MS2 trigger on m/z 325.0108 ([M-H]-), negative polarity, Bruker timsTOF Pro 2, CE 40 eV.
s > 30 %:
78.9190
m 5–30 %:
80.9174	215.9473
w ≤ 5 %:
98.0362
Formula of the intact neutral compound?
C12H12BrFN4O
Characteristic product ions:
78.9190 = bromide
Structural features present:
amide, benzene ring, aryl fluoride, aryl bromide
Assigned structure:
CCn1cnnc1CNC(=O)c1cc(F)cc(Br)c1
